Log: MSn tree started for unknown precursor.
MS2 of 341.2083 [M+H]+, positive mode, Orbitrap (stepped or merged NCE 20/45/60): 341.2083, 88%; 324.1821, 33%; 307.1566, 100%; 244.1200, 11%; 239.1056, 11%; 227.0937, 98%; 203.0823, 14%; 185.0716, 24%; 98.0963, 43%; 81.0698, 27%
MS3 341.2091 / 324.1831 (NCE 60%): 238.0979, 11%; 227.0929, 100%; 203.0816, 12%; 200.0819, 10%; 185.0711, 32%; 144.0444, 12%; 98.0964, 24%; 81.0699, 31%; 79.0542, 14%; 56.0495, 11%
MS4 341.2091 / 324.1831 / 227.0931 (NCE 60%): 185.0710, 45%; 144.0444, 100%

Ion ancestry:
C18H25N6O+, minus H3N gives C18H22N5O+, minus C6H11N gives C12H11N4O+
Q: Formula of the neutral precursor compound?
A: C18H24N6O
Q: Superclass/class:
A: Organoheterocyclic compounds > Diazines > Pyrimidines and pyrimidine derivatives
Q: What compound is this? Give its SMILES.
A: Cc1cccc(Nc2nc(NC3CCCCC3N)ncc2C(N)=O)c1
